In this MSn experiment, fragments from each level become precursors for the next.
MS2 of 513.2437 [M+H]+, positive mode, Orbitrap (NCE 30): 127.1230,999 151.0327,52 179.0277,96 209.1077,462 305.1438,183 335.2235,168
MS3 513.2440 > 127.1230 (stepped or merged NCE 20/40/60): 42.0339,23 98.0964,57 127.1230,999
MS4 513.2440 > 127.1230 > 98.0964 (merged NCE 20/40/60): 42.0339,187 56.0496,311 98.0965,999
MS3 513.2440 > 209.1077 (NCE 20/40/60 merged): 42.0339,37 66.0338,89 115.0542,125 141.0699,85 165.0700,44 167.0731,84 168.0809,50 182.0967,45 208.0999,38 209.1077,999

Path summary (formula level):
C29H33N6OS+ -(C22H18N4OS)-> C7H15N2+ -(CH3N)-> C6H12N+
C29H33N6OS+ -(C15H20N4OS)-> C14H13N2+
Question: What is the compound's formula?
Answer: C29H32N6OS
Question: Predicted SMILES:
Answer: Cc1cc(-c2ccc3c(c2)CCC3N2CC3(CCN(C(=O)Cc4cn5cc(C)sc5n4)CC3)C2)ncn1
